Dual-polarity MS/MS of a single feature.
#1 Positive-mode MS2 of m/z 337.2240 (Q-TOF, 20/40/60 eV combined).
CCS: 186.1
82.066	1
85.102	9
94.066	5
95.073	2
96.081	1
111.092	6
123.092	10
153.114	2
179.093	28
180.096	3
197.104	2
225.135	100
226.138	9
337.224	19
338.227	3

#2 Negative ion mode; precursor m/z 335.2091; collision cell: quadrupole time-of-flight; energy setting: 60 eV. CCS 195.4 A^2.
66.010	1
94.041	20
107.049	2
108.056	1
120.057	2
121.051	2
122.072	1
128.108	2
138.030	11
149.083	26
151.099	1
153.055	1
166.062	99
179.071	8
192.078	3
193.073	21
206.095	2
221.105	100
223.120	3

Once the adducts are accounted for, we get 336.2167 from 337.2240 as [M+H]+, 336.2164 from 335.2091 as [M-H]-.
Formula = C17H28N4O3
Fragments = from the [M+H]+ precursor, 225.135 C10H17N4O2+, 179.093 C8H11N4O+, 94.066 C6H8N+, 85.102 C6H13+
Smiles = CCOC(=O)c1nc(C2CCN(C(=O)C(C)C(C)(C)C)CC2)n[nH]1
